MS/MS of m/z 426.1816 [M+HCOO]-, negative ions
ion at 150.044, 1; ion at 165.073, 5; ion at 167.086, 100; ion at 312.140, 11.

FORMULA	C25H23N3O
FRAGMENTS	312.140 C22H18NO-; 167.086 C13H11-; 165.073 C13H9-
SMILES	O=C(NCc1ccc(Cn2cccn2)cc1)C(c1ccccc1)c1ccccc1
INSTRUMENT	Bruker timsTOF Pro 2
COLLISION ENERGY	stepped 20/40/60 eV
CCS	211.7
